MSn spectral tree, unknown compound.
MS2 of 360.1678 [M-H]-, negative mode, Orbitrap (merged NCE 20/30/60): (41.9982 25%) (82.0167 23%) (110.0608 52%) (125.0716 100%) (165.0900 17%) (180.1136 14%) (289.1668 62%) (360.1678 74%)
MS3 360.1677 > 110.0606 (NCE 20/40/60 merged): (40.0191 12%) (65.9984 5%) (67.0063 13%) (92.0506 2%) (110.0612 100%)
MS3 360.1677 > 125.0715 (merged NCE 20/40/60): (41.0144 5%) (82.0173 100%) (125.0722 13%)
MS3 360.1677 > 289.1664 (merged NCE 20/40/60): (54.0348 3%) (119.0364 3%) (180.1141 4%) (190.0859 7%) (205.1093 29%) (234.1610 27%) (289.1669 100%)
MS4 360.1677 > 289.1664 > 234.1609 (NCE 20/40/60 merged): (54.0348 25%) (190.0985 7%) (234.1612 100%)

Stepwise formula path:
C17H22N5O4- -(C11H14N4O3)-> C6H8NO-
C17H22N5O4- -(C11H13N3O3)-> C6H9N2O-
FORMULA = C17H23N5O4
SMILES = C1CCC(c2cc(NC(=O)C(=O)Nc3cc(C(C)C)on3)n(C)n2)CO1
